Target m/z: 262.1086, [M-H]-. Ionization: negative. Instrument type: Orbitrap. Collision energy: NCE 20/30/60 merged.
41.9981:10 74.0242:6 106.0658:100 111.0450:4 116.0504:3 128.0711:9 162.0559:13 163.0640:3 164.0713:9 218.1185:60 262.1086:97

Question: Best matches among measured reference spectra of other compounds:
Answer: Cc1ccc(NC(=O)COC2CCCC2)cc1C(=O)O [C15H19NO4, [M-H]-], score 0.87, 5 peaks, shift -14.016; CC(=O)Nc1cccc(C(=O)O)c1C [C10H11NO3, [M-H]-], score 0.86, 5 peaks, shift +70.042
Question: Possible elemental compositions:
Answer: C14H17NO4 (+0.5 ppm), C9H18ClN5O2 (+3.7 ppm), C11H18FNO5 (-3.9 ppm), C7H14F5N5 (-4.0 ppm), C15H13N5 (-4.6 ppm); 8 CHNOPSFCl formulas within 5 ppm
Question: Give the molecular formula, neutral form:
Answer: C14H17NO4
Question: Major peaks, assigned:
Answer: 218.1185 C13H16NO2-, 164.0713 C9H10NO2-, 162.0559 C9H8NO2-, 128.0711 C6H10NO2-, 111.0450 C6H7O2-, 106.0658 C7H8N-, 74.0242 C2H4NO2-, 41.9981 CNO-
Question: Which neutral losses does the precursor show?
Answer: CO2 (carbon dioxide) to 218.1185
Question: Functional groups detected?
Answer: carboxylic acid; amide; benzene ring
Question: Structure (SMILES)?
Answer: Cc1ccc(C(=O)O)cc1NC(=O)COCC1CC1
Question: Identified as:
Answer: 3-[2-(cyclopropylmethoxy)acetamido]-4-methylbenzoic acid
